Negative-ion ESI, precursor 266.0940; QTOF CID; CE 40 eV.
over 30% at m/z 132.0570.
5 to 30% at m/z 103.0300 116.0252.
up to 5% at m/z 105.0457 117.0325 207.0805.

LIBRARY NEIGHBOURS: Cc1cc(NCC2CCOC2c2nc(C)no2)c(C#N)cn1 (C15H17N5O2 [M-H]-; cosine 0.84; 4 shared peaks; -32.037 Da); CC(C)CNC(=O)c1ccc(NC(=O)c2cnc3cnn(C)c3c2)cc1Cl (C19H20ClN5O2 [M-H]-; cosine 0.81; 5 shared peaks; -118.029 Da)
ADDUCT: [M-H]-
FORMULA: C15H13N3O2
SMILES: CN(Cc1ccc(C(=O)O)cc1)c1ccc(C#N)cn1
